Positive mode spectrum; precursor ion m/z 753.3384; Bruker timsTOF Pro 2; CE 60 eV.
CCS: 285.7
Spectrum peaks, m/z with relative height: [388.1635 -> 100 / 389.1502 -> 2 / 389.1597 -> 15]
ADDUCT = [2M+Na]+
FORMULA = C21H23N3O3
